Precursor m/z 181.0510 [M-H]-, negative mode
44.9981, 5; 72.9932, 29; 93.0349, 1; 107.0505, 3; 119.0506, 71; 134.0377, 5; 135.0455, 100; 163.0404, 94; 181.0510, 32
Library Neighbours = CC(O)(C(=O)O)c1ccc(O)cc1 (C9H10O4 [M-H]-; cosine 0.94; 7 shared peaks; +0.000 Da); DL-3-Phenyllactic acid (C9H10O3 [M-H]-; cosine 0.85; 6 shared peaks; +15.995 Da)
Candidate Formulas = C9H10O4 (+2.0 ppm), C7H12F2OS (+3.2 ppm), C6H11FO5 (-4.3 ppm)
Formula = C9H10O4
Precursor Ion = C9H9O4-
Fragments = 163.0404 C9H7O3-, 135.0455 C8H7O2-, 119.0506 C8H7O-, 72.9932 C2HO3-, 44.9981 CHO2-
Smiles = O=C(O)C(O)Cc1ccc(O)cc1
Name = (+-)-3-(4-Hydroxyphenyl)lactic acid
Reported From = Homo sapiens
Instrument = Orbitrap ID-X
Collision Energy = NCE 30%
